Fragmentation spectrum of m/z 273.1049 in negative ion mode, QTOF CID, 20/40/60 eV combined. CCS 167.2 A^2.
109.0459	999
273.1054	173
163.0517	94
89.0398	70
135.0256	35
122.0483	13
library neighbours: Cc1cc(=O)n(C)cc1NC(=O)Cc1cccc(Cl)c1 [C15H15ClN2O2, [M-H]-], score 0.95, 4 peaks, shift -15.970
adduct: [M-H]-
candidate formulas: C8H15FN8S (-1.0 ppm), C15H15FN2O2 (+1.5 ppm), C9H17F3N2O4 (-6.8 ppm); 25 CHNOPSFCl formulas within 10 ppm
formula: C15H15FN2O2
fragments: 163.0517 C8H7N2O2-, 135.0256 C8H4FO-, 109.0459 C7H6F-, 89.0398 C7H5-
groups: amide; benzene ring; pyridine; aryl fluoride
smiles: C(C(=O)Nc1cn(C)c(=O)cc1C)c1cccc(F)c1
